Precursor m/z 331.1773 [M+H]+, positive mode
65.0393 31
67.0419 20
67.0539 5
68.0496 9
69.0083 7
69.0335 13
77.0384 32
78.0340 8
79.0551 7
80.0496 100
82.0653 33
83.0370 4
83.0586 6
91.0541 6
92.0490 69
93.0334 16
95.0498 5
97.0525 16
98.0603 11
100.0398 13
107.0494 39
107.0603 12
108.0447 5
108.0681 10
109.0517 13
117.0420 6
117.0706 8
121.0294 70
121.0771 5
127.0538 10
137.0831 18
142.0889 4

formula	C17H22N4O3
fragments	121.0294 C7H5O2+; 107.0494 C7H7O+; 92.0490 C6H6N+; 82.0653 C5H8N+; 80.0496 C5H6N+
smiles	COC1CN(C(=O)CCCOc2ccccc2)CC1c1c[nH]nn1
name	1-[(3S,4S)-3-methoxy-4-(1H-1,2,3-triazol-4-yl)pyrrolidin-1-yl]-4-phenoxybutan-1-one
instrument	Bruker timsTOF Pro 2
collision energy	60 eV
ccs	181.9
